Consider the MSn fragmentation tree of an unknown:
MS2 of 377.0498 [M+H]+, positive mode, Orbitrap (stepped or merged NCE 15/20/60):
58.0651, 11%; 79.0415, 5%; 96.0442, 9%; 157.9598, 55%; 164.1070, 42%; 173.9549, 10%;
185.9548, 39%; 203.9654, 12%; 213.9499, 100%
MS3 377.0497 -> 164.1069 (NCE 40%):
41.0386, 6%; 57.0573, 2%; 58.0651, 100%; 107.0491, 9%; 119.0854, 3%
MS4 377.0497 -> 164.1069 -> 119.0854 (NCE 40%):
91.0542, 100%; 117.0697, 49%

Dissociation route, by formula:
C17H18BrN2O3+ -(C7H4BrNO2)-> C10H14NO+ -(CH3NO)-> C9H11+
{"formula": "C17H17BrN2O3", "smiles": "CC1CN(C(=O)Cn2cc(Br)ccc2=O)Cc2ccccc2O1"}
